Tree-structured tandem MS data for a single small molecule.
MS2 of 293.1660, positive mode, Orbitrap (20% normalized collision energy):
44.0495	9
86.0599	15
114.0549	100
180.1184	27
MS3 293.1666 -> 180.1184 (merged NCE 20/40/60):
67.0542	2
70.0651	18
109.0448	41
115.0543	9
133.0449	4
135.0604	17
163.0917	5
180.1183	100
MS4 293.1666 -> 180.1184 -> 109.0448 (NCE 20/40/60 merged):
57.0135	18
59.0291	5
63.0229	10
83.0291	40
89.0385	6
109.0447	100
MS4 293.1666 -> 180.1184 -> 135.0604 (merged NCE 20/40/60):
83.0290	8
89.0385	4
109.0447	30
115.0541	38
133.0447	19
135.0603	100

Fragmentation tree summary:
C16H22FN2O2+ -(C5H7NO2)-> C11H15FN+ -(C4H9N)-> C7H6F+
C16H22FN2O2+ -(C5H7NO2)-> C11H15FN+ -(C2H7N)-> C9H8F+
Adduct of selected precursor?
[M+H]+
Determine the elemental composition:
C16H21FN2O2
Give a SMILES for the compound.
CC(=O)N(C)CC(=O)N1CCCC1Cc1cccc(F)c1
